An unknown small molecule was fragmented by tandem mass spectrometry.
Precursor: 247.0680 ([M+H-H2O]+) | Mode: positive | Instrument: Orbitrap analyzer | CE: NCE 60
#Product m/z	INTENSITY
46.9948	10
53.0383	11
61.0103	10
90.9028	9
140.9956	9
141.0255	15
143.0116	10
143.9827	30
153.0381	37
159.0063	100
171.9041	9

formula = C13H10F2N2O2
groups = carboxylic acid; benzene ring; pyrazole; aryl fluoride
smiles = O=C(O)c1nn(-c2ccc(F)c(F)c2)c2c1CCC2
name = 1-(3,4-difluorophenyl)-1H,4H,5H,6H-cyclopenta[c]pyrazole-3-carboxylic acid
